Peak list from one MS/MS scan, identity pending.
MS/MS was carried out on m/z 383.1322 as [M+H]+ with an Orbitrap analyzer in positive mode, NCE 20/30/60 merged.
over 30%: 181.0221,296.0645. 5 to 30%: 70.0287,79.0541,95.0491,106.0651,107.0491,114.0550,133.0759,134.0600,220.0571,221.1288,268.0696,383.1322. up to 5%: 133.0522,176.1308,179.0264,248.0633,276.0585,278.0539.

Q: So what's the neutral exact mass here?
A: 382.1253
Q: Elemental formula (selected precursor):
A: C17H18F3N4O3+
Q: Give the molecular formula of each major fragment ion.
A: 296.0645 C13H9F3N3O2+, 268.0696 C12H9F3N3O+, 221.1288 C12H17N2O2+, 134.0600 C8H8NO+, 133.0759 C8H9N2+, 114.0550 C5H8NO2+, 106.0651 C7H8N+, 70.0287 C3H4NO+
Q: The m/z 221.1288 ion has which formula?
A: C12H17N2O2+
Q: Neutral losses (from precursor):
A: C4H9NO (morpholine) to 296.0645
Q: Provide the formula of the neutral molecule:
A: C17H17F3N4O3
Q: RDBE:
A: 10
Q: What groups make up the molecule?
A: amide, benzene ring, morpholine, pyrazole, trifluoromethyl
Q: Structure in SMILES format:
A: N1(C(=O)c2cccc(NC(=O)c3cc(C(F)(F)F)[nH]n3)c2C)CCOCC1
